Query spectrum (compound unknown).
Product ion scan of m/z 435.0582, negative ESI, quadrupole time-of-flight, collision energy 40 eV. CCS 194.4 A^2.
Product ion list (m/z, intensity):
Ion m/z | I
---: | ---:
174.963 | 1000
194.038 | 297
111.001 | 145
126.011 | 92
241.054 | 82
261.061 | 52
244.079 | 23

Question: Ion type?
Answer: [M-H]-
Question: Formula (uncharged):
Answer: C20H18ClFN2O4S
Question: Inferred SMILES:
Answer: O=C1CC(NC(=O)C2(S(=O)(=O)c3ccc(Cl)cc3)CC2)CN1c1ccccc1F
